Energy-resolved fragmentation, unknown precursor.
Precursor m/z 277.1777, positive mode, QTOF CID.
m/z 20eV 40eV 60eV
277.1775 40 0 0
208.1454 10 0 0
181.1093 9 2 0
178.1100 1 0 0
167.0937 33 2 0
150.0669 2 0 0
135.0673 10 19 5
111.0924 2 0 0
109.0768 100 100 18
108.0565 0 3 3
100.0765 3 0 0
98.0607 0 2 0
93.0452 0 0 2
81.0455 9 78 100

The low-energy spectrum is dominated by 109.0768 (C6H9N2+), the high-energy spectrum by 81.0455 (C4H5N2+).
- How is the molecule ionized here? [M+H]+
- Identify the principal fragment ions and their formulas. 167.0937 C7H11N4O+; 135.0673 C6H7N4+; 109.0768 C6H9N2+; 81.0455 C4H5N2+
- Formula: C13H20N6O
- Structure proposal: CCn1nccc1CN1CC(OC)CC1c1ncn[nH]1
